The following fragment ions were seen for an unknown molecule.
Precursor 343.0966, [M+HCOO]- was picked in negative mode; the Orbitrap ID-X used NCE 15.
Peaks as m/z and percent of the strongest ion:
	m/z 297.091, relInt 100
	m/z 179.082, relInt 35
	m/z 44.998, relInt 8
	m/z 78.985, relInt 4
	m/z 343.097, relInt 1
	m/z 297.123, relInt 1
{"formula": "C13H18N2O4S", "rdbe": "6", "smiles": "O=C(NCCc1ccc(O)cc1)NC1CCS(=O)(=O)C1"}
